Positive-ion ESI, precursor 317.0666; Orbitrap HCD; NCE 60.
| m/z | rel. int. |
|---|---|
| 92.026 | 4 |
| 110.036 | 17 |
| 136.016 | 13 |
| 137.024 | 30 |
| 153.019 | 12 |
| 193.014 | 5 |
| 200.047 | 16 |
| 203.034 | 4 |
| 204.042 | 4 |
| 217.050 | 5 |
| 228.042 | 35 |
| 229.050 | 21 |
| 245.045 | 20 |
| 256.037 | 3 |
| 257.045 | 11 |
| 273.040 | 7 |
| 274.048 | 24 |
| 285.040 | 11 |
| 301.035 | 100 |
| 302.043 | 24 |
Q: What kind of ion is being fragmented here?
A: [M+H]+
Q: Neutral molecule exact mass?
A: 316.0583
Q: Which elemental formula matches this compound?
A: C16H12O7
Q: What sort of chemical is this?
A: O-methylated flavonoids
Q: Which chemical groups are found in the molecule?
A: phenol, methoxy, benzene ring
Q: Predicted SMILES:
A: Oc1cc(-c2oc3cc(O)cc(O)c3c(=O)c2OC)ccc1O
Q: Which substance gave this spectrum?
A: 3-O-Methylquercetin
Q: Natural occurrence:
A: Cistus laurifolius, Vitex polygama and others
